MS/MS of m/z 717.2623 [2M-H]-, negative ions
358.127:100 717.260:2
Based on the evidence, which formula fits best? C17H20F3NO4. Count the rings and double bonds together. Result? 7. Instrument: Bruker timsTOF Pro 2. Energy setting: 20 eV. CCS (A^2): 251.9.
